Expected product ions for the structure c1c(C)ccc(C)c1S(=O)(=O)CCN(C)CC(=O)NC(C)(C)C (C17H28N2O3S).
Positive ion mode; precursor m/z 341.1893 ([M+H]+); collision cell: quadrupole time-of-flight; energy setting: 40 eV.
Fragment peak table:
strong, over 30%: [70.065 [C4H8N+], 105.071 [C8H9+], 240.106 [C12H18NO2S+]]
medium, 5 to 30%: [119.086, 169.032 [C8H9O2S+], 242.103]
weak, up to 5%: [86.060 [C4H8NO+], 197.064 [C10H13O2S+]]
